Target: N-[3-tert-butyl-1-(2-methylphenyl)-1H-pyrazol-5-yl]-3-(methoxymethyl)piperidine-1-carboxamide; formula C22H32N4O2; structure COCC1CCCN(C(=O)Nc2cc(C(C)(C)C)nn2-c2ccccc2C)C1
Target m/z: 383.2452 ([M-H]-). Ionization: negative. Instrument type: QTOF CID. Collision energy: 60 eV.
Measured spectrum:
          mz    abundance
=========================
    154.0531            6
    164.0832           17
    197.0591            8
    211.1239            4
    238.0990          100
    254.1284           12
    367.2147           13
